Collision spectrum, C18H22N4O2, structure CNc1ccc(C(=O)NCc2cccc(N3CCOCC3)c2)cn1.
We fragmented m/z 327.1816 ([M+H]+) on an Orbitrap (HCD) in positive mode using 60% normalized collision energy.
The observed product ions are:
Major (over 30%): [135.0551 [C7H7N2O+], 105.0696, 91.0539 [C7H7+], 176.1071 [C11H14NO+], 80.0491 [C5H6N+], 132.0806 [C9H10N+]]
Moderate (5 to 30%): [117.0571 [C8H7N+], 147.1041 [C10H13N+]]
